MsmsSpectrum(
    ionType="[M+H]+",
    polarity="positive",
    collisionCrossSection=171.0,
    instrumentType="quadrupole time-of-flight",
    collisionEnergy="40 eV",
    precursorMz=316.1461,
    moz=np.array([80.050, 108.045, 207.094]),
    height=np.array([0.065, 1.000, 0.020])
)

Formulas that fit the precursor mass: C18H22NO2P (0.0 ppm), C17H18FN3O2 (+1.6 ppm), C13H24ClF2NO3 (-7.8 ppm), C10H23FN3O5P (+9.2 ppm); 34 CHNOPSFCl formulas within 10 ppm
Formula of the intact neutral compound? C17H18FN3O2
What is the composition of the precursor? C17H19FN3O2+
Annotate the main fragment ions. 108.045 C6H6NO+; 80.050 C5H6N+
Proposed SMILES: CN(C(=O)c1cccn1C)C1CCN(c2ccccc2F)C1=O
Give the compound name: N-[1-(2-fluorophenyl)-2-oxopyrrolidin-3-yl]-N,1-dimethyl-1H-pyrrole-2-carboxamide
